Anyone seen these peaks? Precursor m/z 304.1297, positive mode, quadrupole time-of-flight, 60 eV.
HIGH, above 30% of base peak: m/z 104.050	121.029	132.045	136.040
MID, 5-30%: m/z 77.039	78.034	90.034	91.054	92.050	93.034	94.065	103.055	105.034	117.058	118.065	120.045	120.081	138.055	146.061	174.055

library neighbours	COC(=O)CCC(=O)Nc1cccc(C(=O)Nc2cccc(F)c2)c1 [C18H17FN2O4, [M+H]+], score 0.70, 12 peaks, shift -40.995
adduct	[M+H]+
neutral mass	303.1219
formula	C15H17N3O4
rdbe	9
groups	carboxylic acid; amide; benzene ring
smiles	n1oc(CCC(=O)Nc2cccc(C(=O)O)c2)nc1C(C)C
